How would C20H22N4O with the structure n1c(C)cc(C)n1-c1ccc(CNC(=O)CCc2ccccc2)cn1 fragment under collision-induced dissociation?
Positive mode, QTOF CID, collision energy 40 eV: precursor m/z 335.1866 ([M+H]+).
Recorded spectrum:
186.1032|1.00 "C11H12N3+"
143.0729|0.10 "C10H9N+"
169.0760|0.06 "C11H9N2+"
145.0767|0.06 "C9H9N2+"
159.0925|0.06
201.1140|0.06 "C11H13N4+"
174.1032|0.04 "C10H12N3+"
118.0657|0.04 "C8H8N+"
105.0704|0.03 "C8H9+"
91.0547|0.03 "C7H7+"
107.0609|0.03 "C6H7N2+"
171.0798|0.02
Collision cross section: 178.6
